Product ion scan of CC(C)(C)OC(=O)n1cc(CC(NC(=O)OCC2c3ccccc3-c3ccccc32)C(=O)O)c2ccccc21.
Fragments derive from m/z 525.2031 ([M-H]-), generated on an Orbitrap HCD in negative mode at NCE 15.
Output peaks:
329.1129:999 303.1338:979
